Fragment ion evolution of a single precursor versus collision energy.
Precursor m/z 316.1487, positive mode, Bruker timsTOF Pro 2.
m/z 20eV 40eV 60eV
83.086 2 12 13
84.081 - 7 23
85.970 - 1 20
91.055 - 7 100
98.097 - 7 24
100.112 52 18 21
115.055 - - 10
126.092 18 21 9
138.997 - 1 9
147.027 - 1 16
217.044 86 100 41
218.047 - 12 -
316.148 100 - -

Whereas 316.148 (C17H22N3OS+) is the most intense fragment under gentle conditions, 91.055 (C7H7+) prevails under harsh ones.
ADDUCT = [M+H]+
FRAGMENTS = 217.044 C11H9N2OS+, 126.092 C7H12NO+, 100.112 C6H14N+, 98.097 C6H12N+, 91.055 C7H7+, 84.081 C5H10N+, 83.086 C6H11+
FORMULA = C17H21N3OS
SMILES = O=C(Nc1ncc(Cc2ccccc2)s1)N1CCCC(C)C1
